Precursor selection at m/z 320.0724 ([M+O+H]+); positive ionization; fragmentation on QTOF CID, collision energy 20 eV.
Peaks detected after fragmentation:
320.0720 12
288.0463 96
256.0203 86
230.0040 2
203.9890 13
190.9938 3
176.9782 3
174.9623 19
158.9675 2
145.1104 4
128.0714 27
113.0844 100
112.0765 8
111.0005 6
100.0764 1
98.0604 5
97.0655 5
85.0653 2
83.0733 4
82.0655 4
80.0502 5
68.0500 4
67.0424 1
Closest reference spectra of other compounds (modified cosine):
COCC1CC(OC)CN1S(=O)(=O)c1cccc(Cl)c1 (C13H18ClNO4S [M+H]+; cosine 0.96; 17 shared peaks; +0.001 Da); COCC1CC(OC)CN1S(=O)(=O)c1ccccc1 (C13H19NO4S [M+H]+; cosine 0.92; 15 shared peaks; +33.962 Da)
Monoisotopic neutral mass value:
303.0711
Q: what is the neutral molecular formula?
C11H17N3O3S2
Any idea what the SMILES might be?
NS(=O)(=O)c1cc(C(=O)N2CCCC(N)C2)sc1C
